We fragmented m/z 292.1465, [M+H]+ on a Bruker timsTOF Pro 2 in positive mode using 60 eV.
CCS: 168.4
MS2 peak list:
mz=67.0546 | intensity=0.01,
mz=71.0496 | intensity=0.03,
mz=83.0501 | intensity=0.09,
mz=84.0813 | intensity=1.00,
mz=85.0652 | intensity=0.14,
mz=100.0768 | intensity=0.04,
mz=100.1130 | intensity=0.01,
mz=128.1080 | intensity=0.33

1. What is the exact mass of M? 291.1383
2. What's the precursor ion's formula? C15H19FN3O2+
3. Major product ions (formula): 128.1080 C7H14NO+; 85.0652 C5H9O+; 84.0813 C5H10N+
4. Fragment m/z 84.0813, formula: C5H10N+
5. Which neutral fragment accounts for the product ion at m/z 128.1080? C8H5FN2O
6. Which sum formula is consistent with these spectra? C15H18FN3O2
7. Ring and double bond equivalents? 8
8. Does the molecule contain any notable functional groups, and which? tertiary amine; benzene ring; aryl fluoride
9. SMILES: CN(Cc1nc(-c2ccccc2F)no1)CC1CCCO1
